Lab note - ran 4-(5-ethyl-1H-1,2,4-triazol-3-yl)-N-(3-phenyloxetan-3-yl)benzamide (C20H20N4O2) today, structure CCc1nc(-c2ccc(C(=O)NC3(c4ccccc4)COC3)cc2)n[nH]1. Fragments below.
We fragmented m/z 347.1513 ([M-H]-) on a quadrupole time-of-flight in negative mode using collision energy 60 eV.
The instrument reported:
171.080:999 115.030:115 157.065:62 102.035:58[C7H4N-] 116.051:55[C8H6N-] 142.040:42[C8H4N3-] 185.097:38 197.084:34[C11H9N4-] 114.035:33[C8H4N-] 156.057:21[C9H6N3-]
CCS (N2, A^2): 197.9
